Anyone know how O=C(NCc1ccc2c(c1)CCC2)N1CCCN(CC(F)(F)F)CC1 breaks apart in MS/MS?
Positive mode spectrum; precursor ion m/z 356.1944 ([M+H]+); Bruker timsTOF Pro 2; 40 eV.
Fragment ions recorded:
| 131.086 | 100 | = C10H11+;
| 183.111 | 94 | = C7H14F3N2+;
| 140.069 | 29 | = C5H9F3N+;
| 155.080 | 17 | = C5H10F3N2+;
| 91.055 | 8 | = C7H7+;
| 126.053 | 8 | = C4H7F3N+;
| 181.059 | 8 | = C6H8F3N2O+;
| 116.062 | 5 |;
| 112.037 | 5 | = C3H5F3N+;
| 181.095 | 3 | = C7H12F3N2+;
| 115.055 | 3 | = C9H7+;
| 129.071 | 3 |
Collision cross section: 179.4
